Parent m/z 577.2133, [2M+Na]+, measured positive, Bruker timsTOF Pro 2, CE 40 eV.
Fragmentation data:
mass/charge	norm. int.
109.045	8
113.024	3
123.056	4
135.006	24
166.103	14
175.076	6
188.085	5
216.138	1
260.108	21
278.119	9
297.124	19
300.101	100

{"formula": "C15H16FNO3", "precursor_ion": "C30H32F2N2NaO6+", "fragments": "300.101 C15H16FNNaO3+; 260.108 C15H15FNO2+; 188.085 C10H12FNNa+; 166.103 C10H13FN+; 109.045 C7H6F+", "diagnostic_ions": "109.045 = fluorobenzyl", "smiles": "O=C(O)C1CC1C(=O)N(Cc1cccc(F)c1)C1CC1", "name": "2-{cyclopropyl[(3-fluorophenyl)methyl]carbamoyl}cyclopropane-1-carboxylic acid"}
